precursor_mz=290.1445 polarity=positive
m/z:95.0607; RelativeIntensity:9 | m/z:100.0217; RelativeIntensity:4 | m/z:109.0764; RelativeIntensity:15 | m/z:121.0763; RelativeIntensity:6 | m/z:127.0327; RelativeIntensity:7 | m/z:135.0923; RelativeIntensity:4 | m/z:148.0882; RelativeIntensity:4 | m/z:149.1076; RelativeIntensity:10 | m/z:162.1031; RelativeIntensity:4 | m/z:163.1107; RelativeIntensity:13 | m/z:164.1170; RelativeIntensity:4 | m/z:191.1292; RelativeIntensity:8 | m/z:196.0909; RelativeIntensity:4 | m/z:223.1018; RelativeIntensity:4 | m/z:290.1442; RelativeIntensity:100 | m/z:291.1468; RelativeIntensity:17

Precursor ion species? [M+H]+. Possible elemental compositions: C15H25Cl2N (+2.8 ppm), C14H19N5S (+3.8 ppm), C6H15F4N9 (-4.9 ppm); 18 CHNOPSFCl formulas within 10 ppm. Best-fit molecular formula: C14H19N5S. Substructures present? piperidine, pyrazole. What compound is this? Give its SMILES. Cc1cc(C2CCN(c3nc(C4CC4)ns3)CC2)[nH]n1. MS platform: Bruker timsTOF Pro 2. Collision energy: stepped 20/40/60 eV. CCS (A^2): 170.8.
